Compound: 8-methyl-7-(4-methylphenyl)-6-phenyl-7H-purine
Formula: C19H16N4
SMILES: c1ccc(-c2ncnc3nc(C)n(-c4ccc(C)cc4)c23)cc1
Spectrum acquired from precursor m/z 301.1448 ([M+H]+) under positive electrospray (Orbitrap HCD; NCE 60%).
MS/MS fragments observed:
ProductMz: 91.054, 130.065, 155.060, 169.063, 198.102, 285.114, 286.121, 301.145
rel. int.: 8, 18, 10, 12, 7, 22, 19, 100
ion: C7H7+, -, -, -, -, C18H13N4+, C18H14N4+, C19H17N4+
